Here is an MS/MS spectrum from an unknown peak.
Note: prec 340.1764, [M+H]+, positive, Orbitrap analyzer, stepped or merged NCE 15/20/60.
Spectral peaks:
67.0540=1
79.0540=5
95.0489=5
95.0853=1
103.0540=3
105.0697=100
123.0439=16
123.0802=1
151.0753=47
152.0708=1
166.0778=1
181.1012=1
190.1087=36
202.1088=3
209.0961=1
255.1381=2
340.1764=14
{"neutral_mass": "339.1695", "precursor_ion": "C18H22N5O2+", "formula": "C18H21N5O2", "smiles": "CCOc1cccc(CNc2nn[nH]n2)c1OCc1ccc(C)cc1"}
